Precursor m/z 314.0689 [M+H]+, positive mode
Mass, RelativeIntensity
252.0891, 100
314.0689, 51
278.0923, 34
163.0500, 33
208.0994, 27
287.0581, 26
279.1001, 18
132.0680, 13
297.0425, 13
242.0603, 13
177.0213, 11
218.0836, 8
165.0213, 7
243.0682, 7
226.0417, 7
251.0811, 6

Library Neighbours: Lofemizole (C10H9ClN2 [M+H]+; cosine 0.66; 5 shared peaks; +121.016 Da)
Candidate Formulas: C16H12ClN3O2 (-0.6 ppm), C7H14ClFN7O2P (-0.9 ppm), C14H8FN5O3 (+1.6 ppm), C9H17ClF4NO2P (-1.7 ppm), C10H17Cl2F4NO (-2.3 ppm); 28 CHNOPSFCl formulas within 5 ppm
Formula: C16H12ClN3O2
Fragments: 297.0425 C16H10ClN2O2+; 279.1001 C16H13N3O2+; 278.0923 C16H12N3O2+; 218.0836 C15H10N2+; 177.0213 C9H6ClN2+
Name: 4-[5-amino-4-(4-chlorophenyl)-1H-pyrazol-1-yl]benzoic acid
Smiles: Nc1c(-c2ccc(Cl)cc2)cnn1-c1ccc(C(=O)O)cc1
Instrument: Orbitrap ID-X
Collision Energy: NCE 45%
